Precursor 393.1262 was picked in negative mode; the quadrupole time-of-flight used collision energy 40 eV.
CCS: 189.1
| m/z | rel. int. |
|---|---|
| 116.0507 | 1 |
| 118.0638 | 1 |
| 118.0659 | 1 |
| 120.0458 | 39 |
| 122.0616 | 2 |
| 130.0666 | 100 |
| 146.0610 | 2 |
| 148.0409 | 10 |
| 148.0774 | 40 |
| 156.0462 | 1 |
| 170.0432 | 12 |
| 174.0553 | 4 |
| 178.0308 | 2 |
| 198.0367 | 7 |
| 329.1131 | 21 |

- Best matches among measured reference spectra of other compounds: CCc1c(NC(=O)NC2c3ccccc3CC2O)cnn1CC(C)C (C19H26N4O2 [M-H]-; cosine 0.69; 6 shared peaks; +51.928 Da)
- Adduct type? [M+HCOO]-
- Which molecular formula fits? C18H18F2N2O3
- Write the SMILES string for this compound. O=C(NCc1cccc(OC(F)F)c1)NC1c2ccccc2CC1O
